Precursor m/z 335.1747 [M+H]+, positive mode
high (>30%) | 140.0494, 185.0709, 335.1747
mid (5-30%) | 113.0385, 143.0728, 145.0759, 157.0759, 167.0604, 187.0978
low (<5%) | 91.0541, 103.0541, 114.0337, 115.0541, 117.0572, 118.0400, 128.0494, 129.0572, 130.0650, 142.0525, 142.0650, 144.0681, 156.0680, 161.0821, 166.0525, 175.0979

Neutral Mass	334.1681
Formula	C21H22N2O2
Fragments	185.0709 C11H9N2O+; 167.0604 C11H7N2+; 157.0759 C10H9N2+
Groups	amide; benzene ring; pyridine
Smiles	Cc1ccc(C(C)C)c(OCC(=O)Nc2cccc3ncccc23)c1
Name	2-(2-isopropyl-5-methylphenoxy)-N-(5-quinolinyl)acetamide
Instrument	Orbitrap ID-X, MSn scans merged into one pseudo-MS2
Collision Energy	NCE 20/30/40/45/60 merged
